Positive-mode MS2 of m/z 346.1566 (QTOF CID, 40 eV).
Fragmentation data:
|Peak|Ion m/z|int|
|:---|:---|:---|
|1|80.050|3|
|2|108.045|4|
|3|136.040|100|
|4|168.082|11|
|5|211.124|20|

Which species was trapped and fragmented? [M+H]+. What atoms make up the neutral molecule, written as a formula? C18H20FN3O3. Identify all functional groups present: amide, methoxy, aniline nitrogen, benzene ring, pyridine, piperazine, aryl fluoride. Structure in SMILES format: COc1cc(F)ccc1N1CCN(C(=O)c2c[nH]c(=O)cc2C)CC1.
